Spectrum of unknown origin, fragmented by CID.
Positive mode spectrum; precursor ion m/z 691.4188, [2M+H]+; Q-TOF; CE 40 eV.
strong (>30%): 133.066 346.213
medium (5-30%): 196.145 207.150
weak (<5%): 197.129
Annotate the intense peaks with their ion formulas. 346.213 C19H28N3O3+; 207.150 C12H19N2O+; 197.129 C10H17N2O2+; 196.145 C10H18N3O+; 133.066 C9H9O+. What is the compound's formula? C19H27N3O3. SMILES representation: CCc1ccc(C(=O)NC(C)CNC(=O)C2CCCC(=O)N2C)cc1.
